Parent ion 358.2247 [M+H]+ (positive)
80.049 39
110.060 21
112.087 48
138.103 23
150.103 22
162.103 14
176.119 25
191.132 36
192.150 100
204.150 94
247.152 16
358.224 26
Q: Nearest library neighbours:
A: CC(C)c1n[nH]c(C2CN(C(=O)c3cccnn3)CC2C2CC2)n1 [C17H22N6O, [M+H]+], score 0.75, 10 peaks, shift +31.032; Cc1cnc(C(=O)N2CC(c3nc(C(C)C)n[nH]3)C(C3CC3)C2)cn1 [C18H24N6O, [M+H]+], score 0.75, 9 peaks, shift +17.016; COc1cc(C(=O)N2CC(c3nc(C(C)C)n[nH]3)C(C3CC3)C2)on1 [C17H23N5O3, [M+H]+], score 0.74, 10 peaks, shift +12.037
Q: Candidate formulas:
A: C13H33Cl2N7 (-0.1 ppm), C18H32ClN3O2 (-2.5 ppm), C19H27N5O2 (+2.7 ppm), C18H31NO6 (+6.4 ppm), C12H32N5O5P (+9.3 ppm); 29 CHNOPSFCl formulas within 10 ppm
Q: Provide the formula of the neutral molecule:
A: C19H27N5O2
Q: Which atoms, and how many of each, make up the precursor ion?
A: C19H28N5O2+
Q: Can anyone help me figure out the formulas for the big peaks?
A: 204.150 C12H18N3+, 192.150 C11H18N3+, 176.119 C10H14N3+, 112.087 C5H10N3+, 80.049 C5H6N+
Q: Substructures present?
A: amide, nitrile, pyrrolidine
Q: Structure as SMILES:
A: CC(C)c1n[nH]c(C2CN(C(=O)C3(C#N)CCOCC3)CC2C2CC2)n1
Q: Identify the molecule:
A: 4-[(3R,4R)-3-cyclopropyl-4-[3-(propan-2-yl)-1H-1,2,4-triazol-5-yl]pyrrolidine-1-carbonyl]oxane-4-carbonitrile
Q: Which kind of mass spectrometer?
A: Bruker timsTOF Pro 2
Q: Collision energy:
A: 40 eV
Q: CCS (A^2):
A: 186.9
